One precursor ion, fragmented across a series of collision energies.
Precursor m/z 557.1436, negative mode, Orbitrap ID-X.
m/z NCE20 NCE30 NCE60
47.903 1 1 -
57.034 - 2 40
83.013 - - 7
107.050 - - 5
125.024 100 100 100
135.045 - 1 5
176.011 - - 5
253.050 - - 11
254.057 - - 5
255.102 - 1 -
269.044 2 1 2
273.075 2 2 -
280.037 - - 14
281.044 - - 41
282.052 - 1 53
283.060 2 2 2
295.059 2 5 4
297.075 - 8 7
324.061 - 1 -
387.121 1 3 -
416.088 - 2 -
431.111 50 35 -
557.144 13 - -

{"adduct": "[M-H]-", "fragments": "431.111 C25H19O7-, 282.052 C16H10O5-, 281.044 C16H9O5-, 280.037 C16H8O5-, 253.050 C15H9O4-, 125.024 C6H5O3-, 57.034 C3H5O-", "formula": "C31H26O10", "class": "Pyranoisoflavonoids", "smiles": "COc1ccc(C2Oc3cc(O)cc(O)c3C(=O)C2c2c(O)cc3c(c2O)CC(O)C(c2ccc(O)cc2)O3)cc1"}
